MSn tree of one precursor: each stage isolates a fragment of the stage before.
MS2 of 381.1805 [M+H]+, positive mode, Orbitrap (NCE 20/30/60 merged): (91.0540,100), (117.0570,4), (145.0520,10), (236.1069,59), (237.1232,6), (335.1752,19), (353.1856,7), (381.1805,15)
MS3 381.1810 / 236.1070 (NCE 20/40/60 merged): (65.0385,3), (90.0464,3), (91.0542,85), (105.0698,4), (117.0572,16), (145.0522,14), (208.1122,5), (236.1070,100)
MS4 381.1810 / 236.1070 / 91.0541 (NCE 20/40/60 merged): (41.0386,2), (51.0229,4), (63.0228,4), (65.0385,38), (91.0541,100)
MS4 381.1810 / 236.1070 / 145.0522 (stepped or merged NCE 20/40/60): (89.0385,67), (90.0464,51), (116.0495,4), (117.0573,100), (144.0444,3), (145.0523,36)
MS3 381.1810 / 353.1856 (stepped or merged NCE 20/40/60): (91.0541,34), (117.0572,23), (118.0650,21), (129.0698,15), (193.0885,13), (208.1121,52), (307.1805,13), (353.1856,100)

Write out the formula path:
C22H25N2O4+, minus C6H11NO3 gives C16H14NO+, minus C9H7NO gives C7H7+
C22H25N2O4+, minus C6H11NO3 gives C16H14NO+, minus C7H7 gives C9H7NO+
C22H25N2O4+, minus CO gives C21H25N2O3+
Candidate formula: C22H24N2O4
Structure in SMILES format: CC(C)C(NC(=O)Cn1ccc2cc(OCc3ccccc3)ccc21)C(=O)O
